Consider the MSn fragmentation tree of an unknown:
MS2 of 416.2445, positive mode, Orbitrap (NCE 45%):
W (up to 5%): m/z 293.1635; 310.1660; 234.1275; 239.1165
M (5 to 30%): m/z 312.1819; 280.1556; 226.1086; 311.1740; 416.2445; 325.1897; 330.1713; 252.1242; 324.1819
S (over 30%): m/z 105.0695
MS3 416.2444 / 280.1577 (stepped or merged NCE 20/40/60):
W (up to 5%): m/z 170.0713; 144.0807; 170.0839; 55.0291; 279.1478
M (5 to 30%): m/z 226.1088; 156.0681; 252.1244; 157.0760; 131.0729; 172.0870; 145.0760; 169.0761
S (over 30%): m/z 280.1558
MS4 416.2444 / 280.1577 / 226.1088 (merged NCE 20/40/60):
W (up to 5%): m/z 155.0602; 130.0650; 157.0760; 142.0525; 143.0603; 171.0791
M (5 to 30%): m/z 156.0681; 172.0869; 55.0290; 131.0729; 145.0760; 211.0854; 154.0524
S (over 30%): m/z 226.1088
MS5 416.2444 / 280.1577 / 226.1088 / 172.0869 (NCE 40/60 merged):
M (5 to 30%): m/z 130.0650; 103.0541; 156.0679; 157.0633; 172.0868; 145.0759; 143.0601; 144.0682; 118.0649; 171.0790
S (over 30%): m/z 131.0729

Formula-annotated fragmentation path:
C25H30N5O+, minus C9H12O gives C16H18N5+, minus C4H6 gives C12H12N5+, minus C2H2N2 gives C10H10N3+
- What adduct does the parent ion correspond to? [M+H]+
- Which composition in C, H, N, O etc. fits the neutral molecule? C25H29N5O
- SMILES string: n1nc(N2CCC(COC)C2)n(CCc2ccccc2)c1-c1cn(C)c2ccccc12
